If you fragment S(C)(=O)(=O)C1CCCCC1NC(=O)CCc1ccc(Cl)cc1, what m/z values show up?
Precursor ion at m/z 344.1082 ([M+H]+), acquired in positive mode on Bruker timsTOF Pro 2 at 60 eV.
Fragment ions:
-----
178.090 (22) [C7H16NO2S+]
139.032 (272) [C8H8Cl+]
125.016 (999) [C7H6Cl+]
103.055 (487) [C8H7+]
99.000 (38)
98.097 (123) [C6H12N+]
89.039 (55) [C7H5+]
81.070 (486) [C6H9+]
81.001 (71) [CH5O2S+]
79.055 (129) [C6H7+]
77.039 (121) [C6H5+]
-----
